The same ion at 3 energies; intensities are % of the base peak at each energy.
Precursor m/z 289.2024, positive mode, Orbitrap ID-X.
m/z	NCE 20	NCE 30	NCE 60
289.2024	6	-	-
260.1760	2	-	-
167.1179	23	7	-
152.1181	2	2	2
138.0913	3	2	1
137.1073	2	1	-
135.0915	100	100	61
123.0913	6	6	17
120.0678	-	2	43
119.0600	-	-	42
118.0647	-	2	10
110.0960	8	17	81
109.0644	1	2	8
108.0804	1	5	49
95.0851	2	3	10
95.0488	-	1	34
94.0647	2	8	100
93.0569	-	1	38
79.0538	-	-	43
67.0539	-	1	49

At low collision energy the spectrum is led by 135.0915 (C8H11N2+); at high energy, 94.0647 (C6H8N+) takes over.
1. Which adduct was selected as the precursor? [M+H]+
2. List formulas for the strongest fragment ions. 167.1179 C9H15N2O+, 135.0915 C8H11N2+, 123.0913 C7H11N2+, 120.0678 C7H8N2+, 119.0600 C7H7N2+, 118.0647 C8H8N+, 110.0960 C7H12N+, 108.0804 C7H10N+
3. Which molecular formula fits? C16H24N4O
4. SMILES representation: Cn1ncc(C2CC2)c1CNC(=O)C1NCC12CCCC2
